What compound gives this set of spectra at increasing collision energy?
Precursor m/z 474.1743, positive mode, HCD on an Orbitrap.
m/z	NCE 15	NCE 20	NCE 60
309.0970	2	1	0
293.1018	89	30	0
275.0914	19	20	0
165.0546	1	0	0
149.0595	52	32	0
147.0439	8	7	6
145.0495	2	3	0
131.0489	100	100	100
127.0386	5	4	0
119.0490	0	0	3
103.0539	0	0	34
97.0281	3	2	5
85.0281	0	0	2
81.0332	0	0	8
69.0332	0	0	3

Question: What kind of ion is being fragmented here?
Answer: [M+NH4]+
Question: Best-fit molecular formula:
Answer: C24H24O9
Question: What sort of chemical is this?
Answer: Cinnamic acids and derivatives / Cinnamic acid esters
Question: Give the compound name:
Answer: 1-O-Cinnamoyl-6-O-p-coumaroyl-b-D-glucopyranose
Question: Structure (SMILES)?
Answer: O=C(C=Cc1ccc(O)cc1)OCC1OC(OC(=O)C=Cc2ccccc2)C(O)C(O)C1O
